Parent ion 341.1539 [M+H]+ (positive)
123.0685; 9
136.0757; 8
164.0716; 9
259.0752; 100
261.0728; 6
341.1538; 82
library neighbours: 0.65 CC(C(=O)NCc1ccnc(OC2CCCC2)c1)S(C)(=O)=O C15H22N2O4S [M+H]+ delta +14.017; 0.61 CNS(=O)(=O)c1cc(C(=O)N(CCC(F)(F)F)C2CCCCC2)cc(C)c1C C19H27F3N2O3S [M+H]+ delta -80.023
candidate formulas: C16H30ClFS2 (+1.4 ppm), C13H22F6O3 (-2.0 ppm), C16H24N2O4S (+2.8 ppm), C13H22F2N2O6 (+6.0 ppm), C13H26Cl2N4O2 (+9.8 ppm); 61 CHNOPSFCl formulas within 10 ppm
formula: C16H24N2O4S
fragments: 259.0752 C10H15N2O4S+; 136.0757 C8H10NO+; 123.0685 C7H9NO+
groups: amide, sulfone, pyridine
smiles: c1(=O)cc(CS(=O)(=O)CC(=O)N(C)C2CCCCC2)ccn1C
instrument: Bruker timsTOF Pro 2
collision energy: 20 eV
ccs: 185.3
